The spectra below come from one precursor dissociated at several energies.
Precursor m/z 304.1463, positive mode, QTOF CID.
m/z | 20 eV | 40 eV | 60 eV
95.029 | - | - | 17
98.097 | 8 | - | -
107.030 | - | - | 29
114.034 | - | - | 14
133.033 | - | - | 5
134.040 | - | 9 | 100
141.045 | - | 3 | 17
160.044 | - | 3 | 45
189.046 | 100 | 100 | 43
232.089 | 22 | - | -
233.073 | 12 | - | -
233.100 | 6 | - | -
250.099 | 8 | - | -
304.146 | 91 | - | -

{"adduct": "[M+H]+", "fragments": "233.073 C12H10FN2O2+; 232.089 C12H11FN3O+; 189.046 C10H6FN2O+; 160.044 C9H5FN2+; 141.045 C9H5N2+; 95.029 C6H4F+", "formula": "C16H18FN3O2", "smiles": "c1cc(F)ccc1-n1ccc(C(=O)N2CCOC(CC)C2)n1"}
